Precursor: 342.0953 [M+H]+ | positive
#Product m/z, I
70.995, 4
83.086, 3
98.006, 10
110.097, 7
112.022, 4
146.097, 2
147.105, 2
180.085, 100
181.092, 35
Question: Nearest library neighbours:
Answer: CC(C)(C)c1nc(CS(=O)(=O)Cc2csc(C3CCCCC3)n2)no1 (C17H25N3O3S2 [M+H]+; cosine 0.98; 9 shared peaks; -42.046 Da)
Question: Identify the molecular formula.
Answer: C14H19N3O3S2
Question: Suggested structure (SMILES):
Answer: Cc1nc(CS(=O)(=O)Cc2csc(C3CCCCC3)n2)no1
Question: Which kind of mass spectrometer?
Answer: Bruker timsTOF Pro 2
Question: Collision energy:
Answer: 40 eV
Question: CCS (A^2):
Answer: 176.7
